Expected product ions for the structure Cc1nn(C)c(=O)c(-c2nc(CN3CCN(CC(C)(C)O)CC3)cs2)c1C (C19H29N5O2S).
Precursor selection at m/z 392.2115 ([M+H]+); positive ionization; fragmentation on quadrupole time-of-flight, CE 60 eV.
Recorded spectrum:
Peak: 234.071 / 16 <C11H12N3OS+>, Peak: 219.047 / 3, Peak: 206.075 / 11 <C10H12N3S+>, Peak: 203.028 / 3 <C10H7N2OS+>, Peak: 177.042 / 3, Peak: 175.033 / 4 <C9H7N2S+>, Peak: 164.083 / 100, Peak: 97.077 / 7 <C5H9N2+>
CCS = 189.6
